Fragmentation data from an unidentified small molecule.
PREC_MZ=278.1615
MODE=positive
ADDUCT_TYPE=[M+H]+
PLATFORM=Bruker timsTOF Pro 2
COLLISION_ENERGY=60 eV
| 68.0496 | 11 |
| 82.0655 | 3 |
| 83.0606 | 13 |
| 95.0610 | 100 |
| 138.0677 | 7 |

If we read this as [M+H]+, the neutral should be 278.1615 - 1.0073 = 277.1542 Da.
Mass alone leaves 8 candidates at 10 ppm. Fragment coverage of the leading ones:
C13H19N5O2 +1.3 ppm, 100%
C10H20FN5O3 -2.9 ppm, 100%
C8H20ClN9 +4.3 ppm, 100%
C11H24N3O3P -4.7 ppm, 100%
C8H19F4N5O +6.0 ppm, 75%
Equal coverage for C13H19N5O2 and C8H20ClN9 in the MS/MS; the formula we report is C13H19N5O2 (+1.3 ppm, RDBE 7).
My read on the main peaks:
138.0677 C6H8N3O+, loss of C7H12N2O
95.0610 C5H7N2+, loss of C8H13N3O2
83.0606 C4H7N2+, loss of C9H13N3O2
68.0496 C4H6N+, loss of C9H14N4O2
Putative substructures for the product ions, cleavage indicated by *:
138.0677 *C(=O)NCc1cnn(C)c1
95.0610 *Cc1cnn(C)c1
83.0606 *c1cnn(C)c1
Compound: Cc1noc(C)c1CN(C)C(=O)NCc1cnn(C)c1; Formula: C13H19N5O2
